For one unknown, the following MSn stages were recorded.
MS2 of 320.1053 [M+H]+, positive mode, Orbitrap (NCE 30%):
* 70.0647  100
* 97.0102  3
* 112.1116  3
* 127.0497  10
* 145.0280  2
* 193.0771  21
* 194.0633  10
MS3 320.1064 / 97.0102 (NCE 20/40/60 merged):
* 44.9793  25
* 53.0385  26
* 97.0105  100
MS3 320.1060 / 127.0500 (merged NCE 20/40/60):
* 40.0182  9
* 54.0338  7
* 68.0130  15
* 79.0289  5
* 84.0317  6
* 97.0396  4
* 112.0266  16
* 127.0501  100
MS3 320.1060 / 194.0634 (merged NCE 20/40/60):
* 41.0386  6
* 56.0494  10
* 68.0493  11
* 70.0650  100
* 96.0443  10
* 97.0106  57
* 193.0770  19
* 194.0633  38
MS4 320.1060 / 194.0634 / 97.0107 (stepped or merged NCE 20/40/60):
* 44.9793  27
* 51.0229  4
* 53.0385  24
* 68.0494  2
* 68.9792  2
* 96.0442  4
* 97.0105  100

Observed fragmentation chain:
C15H18N3O3S+, minus C10H13N3O3 gives C5H5S+
C15H18N3O3S+, minus C10H11NOS gives C5H7N2O2+
C15H18N3O3S+, minus C5H6N2O2 gives C10H12NOS+, minus C5H7NO gives C5H5S+
{"formula": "C15H17N3O3S", "smiles": "COc1nccnc1OC1CCN(C(=O)Cc2ccsc2)C1"}
